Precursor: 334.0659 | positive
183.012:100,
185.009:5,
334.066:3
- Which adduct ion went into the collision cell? [M+H]+
- Neutral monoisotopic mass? 333.0583
- Determine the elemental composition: C15H12FN3O3S
- Fragmentation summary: 183.012 C8H7O3S+
- Structure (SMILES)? CS(=O)(=O)c1ccccc1C(=O)Nc1nc2ccc(F)cc2[nH]1
- Instrument: Bruker timsTOF Pro 2
- Collision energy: 20 eV
- CCS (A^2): 166.3
